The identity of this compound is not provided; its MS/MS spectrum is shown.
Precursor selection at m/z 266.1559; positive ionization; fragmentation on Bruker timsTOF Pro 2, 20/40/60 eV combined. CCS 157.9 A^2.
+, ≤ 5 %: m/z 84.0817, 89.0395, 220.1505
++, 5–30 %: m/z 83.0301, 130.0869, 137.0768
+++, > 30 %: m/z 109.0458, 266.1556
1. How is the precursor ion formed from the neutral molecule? [M+H]+
2. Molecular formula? C15H20FNO2
3. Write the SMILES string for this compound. CC(CN1CCCCC1C(=O)O)c1ccc(F)cc1
